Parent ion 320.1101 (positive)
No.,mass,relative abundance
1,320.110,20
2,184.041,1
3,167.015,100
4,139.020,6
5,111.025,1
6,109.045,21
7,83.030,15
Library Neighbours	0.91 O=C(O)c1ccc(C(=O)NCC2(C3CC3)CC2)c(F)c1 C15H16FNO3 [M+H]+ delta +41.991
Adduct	[M+H]+
Candidate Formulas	C17H15F2NO3 (+2.6 ppm), C10H12F3N7O2 (+7.4 ppm), C11H20ClF2NO5 (+9.5 ppm), C8H19ClFN5O5 (-9.6 ppm); 55 CHNOPSFCl formulas within 10 ppm
Formula	C17H15F2NO3
Fragments	167.015 C8H4FO3+, 109.045 C7H6F+
Diagnostic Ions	109.045 = fluorobenzyl
Smiles	O=C(O)c1ccc(C(=O)NCCCc2cccc(F)c2)c(F)c1
Instrument	Bruker timsTOF Pro 2
Collision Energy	20/40/60 eV combined
Ccs	167.9
